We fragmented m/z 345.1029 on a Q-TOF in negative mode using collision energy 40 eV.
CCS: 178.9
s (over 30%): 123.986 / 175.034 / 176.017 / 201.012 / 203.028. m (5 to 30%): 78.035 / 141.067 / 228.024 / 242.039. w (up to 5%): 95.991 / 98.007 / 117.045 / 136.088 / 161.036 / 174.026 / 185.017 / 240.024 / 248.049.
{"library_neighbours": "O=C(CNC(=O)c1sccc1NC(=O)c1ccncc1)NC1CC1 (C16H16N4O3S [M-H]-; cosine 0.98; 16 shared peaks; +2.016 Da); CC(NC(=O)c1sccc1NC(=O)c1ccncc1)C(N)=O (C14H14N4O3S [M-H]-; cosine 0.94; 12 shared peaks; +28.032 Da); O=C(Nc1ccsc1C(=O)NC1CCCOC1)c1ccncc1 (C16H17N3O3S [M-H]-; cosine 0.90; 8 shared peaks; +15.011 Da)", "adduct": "[M-H]-", "formula": "C16H18N4O3S", "groups": "amide, pyridine, thiophene", "smiles": "CCCNC(=O)CNC(=O)c1sccc1NC(=O)c1ccncc1", "name": "N-(2-{[(propylcarbamoyl)methyl]carbamoyl}thiophen-3-yl)pyridine-4-carboxamide"}
